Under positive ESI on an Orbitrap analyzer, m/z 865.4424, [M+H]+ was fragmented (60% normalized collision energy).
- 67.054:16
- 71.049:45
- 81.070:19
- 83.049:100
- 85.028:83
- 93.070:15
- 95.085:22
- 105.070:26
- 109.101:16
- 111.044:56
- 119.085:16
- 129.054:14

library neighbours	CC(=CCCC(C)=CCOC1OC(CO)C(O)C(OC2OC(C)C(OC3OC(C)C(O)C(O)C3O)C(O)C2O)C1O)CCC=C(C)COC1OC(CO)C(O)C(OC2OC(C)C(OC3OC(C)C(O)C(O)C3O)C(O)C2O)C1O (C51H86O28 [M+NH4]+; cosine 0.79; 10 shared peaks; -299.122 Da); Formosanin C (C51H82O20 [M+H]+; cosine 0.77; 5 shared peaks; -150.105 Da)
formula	C41H68O19
fragments	119.085 C9H11+; 111.044 C6H7O2+; 105.070 C8H9+; 95.085 C7H11+; 85.028 C4H5O2+; 83.049 C5H7O+; 81.070 C6H9+; 71.049 C4H7O+
smiles	C=CC(C)(O)CCC=C(C)CCC=C(C)COC1OC(C)C(OC2OC(C)C(OC3OC(C)C(OC4OC(C)C(OC(C)=O)C(O)C4O)C(O)C3O)C(O)C2O)C(O)C1O
